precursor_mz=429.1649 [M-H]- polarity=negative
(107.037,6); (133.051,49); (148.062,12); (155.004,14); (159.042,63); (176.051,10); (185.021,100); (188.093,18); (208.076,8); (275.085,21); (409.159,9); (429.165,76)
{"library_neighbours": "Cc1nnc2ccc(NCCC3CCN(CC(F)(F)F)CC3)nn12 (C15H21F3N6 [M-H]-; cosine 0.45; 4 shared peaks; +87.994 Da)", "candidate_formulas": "C21H21F3N6O (-1.7 ppm), C23H25ClF2N4 (-3.3 ppm), C17H23N10O2P (-5.0 ppm); 86 CHNOPSFCl formulas within 5 ppm", "formula": "C21H21F3N6O", "fragments": "409.159 C21H19F2N6O-; 208.076 C14H10NO-; 188.093 C9H10N5-; 148.062 C6H6N5-; 133.051 C6H5N4-", "groups": "amide, benzene ring, pyrrolidine, trifluoromethyl", "smiles": "Cc1nnc2ccc(N3CC4CN(C(=O)Cc5cccc(C(F)(F)F)c5)CC4C3)nn12", "instrument": "Orbitrap ID-X", "collision_energy": "NCE 20/45/60 merged"}
